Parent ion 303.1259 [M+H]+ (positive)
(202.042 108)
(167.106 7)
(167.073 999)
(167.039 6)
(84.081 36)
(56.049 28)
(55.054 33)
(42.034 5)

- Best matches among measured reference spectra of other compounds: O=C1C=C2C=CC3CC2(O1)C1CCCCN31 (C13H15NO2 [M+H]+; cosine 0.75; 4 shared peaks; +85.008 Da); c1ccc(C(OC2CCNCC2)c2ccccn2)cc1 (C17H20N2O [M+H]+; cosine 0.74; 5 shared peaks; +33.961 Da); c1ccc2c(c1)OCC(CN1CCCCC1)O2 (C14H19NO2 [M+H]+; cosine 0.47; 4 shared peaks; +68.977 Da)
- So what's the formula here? C17H19ClN2O
- Contained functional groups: secondary amine; benzene ring; pyridine; piperidine; aryl chloride
- Write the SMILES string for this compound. c1cc(C(OC2CCNCC2)c2ccccn2)ccc1Cl
- Which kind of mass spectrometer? Orbitrap ID-X
- CE: NCE 60%
